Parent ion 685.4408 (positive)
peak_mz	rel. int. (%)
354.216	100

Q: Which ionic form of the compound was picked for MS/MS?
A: [2M+Na]+
Q: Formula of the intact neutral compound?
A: C19H29N3O2
Q: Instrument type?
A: Bruker timsTOF Pro 2
Q: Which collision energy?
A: 20 eV
Q: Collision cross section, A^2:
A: 275.9
